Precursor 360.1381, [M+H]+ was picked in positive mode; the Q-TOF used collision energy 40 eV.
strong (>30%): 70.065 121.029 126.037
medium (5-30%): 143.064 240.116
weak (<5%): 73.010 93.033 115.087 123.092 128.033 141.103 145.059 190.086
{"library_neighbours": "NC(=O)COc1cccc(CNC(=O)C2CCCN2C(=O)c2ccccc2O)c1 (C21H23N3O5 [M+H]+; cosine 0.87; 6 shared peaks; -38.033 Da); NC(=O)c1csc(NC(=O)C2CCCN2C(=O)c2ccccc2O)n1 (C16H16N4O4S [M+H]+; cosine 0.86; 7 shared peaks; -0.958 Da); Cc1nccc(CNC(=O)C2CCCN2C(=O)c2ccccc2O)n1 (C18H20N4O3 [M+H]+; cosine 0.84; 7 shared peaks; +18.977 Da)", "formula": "C18H21N3O3S", "fragments": "240.116 C11H18N3OS+, 190.086 C11H12NO2+, 143.064 C6H11N2S+, 126.037 C6H8NS+, 121.029 C7H5O2+, 70.065 C4H8N+", "diagnostic_ions": "70.065 = pyrrolinium (proline/pyrrolidine immonium)", "smiles": "Cc1csc(C(C)NC(=O)C2CCCN2C(=O)c2ccccc2O)n1"}
